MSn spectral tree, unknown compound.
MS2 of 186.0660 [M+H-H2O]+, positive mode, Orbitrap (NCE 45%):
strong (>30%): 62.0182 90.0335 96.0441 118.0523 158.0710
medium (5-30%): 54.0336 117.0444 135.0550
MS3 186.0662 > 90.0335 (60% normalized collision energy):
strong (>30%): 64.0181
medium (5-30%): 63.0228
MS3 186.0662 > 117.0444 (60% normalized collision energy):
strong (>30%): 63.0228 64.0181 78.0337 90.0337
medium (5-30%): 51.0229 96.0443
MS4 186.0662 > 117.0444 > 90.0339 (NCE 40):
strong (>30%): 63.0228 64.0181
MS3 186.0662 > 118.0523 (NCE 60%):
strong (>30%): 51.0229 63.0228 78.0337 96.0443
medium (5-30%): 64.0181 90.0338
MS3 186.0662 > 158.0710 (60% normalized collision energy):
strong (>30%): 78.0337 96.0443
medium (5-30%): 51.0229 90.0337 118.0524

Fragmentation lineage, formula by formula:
C10H8N3O+ -(CO)-> C9H8N3+
Proposed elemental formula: C10H9N3O2. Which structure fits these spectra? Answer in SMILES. Cc1cc(C(=O)O)nn1-c1ccccn1.
